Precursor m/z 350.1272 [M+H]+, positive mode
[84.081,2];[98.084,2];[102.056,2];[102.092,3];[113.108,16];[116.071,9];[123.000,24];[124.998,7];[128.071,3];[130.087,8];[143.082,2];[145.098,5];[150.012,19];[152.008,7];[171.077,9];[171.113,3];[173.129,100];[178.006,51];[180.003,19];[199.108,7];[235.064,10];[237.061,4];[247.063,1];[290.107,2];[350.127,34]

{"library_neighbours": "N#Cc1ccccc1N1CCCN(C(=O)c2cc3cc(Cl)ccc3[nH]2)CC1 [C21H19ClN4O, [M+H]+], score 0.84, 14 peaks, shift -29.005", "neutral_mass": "349.1193", "candidate_formulas": "C17H20ClN3O3 (+1.7 ppm), C11H24FNO8S (-2.1 ppm), C20H16FN3O2 (-7.8 ppm); 83 CHNOPSFCl formulas within 10 ppm", "formula": "C17H20ClN3O3", "fragments": "235.064 C12H12ClN2O+; 178.006 C9H5ClNO+; 173.129 C8H17N2O2+; 171.077 C7H11N2O3+; 150.012 C8H5ClN+; 130.087 C6H12NO2+; 116.071 C5H10NO2+; 113.108 C6H13N2+", "groups": "ester; amide; methoxy; tertiary amine; benzene ring; indole; aryl chloride", "smiles": "c1(Cl)ccc2cc(C(=O)N3CCCN(CC(=O)OC)CC3)[nH]c2c1", "instrument": "Bruker timsTOF Pro 2", "collision_energy": "20/40/60 eV combined", "ccs": "186.1"}
